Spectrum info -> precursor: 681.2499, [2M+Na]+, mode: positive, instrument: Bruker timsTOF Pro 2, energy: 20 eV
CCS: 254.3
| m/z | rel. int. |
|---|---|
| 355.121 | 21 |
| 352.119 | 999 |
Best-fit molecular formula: C15H23NO5S.
